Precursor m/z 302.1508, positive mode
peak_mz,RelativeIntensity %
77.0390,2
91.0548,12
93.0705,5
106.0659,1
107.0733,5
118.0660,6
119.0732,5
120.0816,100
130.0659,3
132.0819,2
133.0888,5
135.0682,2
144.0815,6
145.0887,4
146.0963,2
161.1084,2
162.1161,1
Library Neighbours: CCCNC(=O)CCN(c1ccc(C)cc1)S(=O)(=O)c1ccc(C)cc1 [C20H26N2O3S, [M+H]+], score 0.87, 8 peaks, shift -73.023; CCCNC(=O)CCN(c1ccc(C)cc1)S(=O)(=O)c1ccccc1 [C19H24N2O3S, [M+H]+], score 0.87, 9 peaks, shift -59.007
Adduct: [M+H]+
Neutral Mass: 301.1426
Formula: C16H19N3O3
Precursor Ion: C16H20N3O3+
Fragments: 144.0815 C10H10N+, 133.0888 C9H11N+, 120.0816 C8H10N+, 119.0732 C8H9N+, 118.0660 C8H8N+, 107.0733 C7H9N+, 93.0705 C7H9+, 91.0548 C7H7+
Smiles: C1(=O)C(n2nc(CCC)oc2=O)CCN1c1ccc(C)cc1
Instrument: Bruker timsTOF Pro 2
Collision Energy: 40 eV
Ccs: 172.8
